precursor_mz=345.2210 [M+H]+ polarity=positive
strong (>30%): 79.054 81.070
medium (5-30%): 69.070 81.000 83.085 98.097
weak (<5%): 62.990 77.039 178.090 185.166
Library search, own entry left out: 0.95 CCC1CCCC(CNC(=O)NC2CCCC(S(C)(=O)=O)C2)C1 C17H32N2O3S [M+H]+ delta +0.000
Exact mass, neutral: 344.2134
Which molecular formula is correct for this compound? C17H32N2O3S
MS2 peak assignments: 98.097 C6H12N+; 81.070 C6H9+; 81.000 CH5O2S+; 79.054 C6H7+; 69.070 C5H9+
Sum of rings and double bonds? 3
Output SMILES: CC1(C)CCCC(CNC(=O)NC2CCCC(S(C)(=O)=O)C2)C1
MS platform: Bruker timsTOF Pro 2
Energy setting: 60 eV
Collision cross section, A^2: 185.6
